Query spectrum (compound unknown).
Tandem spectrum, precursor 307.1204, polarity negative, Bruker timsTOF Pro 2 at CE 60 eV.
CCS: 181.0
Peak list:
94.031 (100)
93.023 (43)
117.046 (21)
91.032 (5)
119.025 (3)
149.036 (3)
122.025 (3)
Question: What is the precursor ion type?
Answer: [M-H]-
Question: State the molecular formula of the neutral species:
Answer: C17H16N4O2
Question: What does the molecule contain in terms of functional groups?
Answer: amide; benzene ring; pyridine; imidazole
Question: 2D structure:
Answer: O=C(NCc1nc2ccccc2n1C1CC1)c1ccc(O)nc1
